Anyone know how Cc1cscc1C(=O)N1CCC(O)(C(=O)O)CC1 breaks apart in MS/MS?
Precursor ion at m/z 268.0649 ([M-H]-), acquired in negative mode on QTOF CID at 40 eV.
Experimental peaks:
strong (>30%): 140.018
medium (5-30%): 268.064 222.061 97.012
weak (<5%): 191.041 69.035
Collision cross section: 163.2
